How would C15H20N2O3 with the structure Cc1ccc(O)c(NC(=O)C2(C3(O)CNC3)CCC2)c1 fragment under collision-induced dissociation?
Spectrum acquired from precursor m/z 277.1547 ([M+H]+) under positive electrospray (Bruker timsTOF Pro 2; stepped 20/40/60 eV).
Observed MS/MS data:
277.156 = 1000 = C15H21N2O3+ / 249.124 = 389 = C13H17N2O3+ / 219.113 = 79 = C12H15N2O2+ / 213.103 = 33 = C13H13N2O+ / 201.102 = 189 = C12H13N2O+ / 188.071 = 129 = C11H10NO2+ / 174.092 = 67 = C11H12NO+ / 173.108 = 40 = C11H13N2+ / 160.076 = 68 = C10H10NO+ / 107.051 = 33 = C7H7O+ / 98.048 = 33 = C4H6N2O+
